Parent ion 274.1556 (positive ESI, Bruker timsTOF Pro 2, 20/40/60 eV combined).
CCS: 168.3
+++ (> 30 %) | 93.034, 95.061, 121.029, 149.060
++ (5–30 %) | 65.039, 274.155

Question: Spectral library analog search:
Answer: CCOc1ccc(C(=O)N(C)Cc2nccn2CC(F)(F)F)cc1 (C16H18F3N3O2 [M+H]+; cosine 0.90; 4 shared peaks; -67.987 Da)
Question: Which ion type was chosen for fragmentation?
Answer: [M+H]+
Question: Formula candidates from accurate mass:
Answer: C8H19N9S (-0.3 ppm), C7H21ClFN7O (+1.1 ppm), C15H19N3O2 (+2.2 ppm), C8H16FN9O (+7.8 ppm); 12 CHNOPSFCl formulas within 10 ppm
Question: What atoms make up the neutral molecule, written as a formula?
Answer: C15H19N3O2
Question: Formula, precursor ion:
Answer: C15H20N3O2+
Question: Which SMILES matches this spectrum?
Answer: CCOc1ccc(C(=O)N(C)Cc2nccn2C)cc1
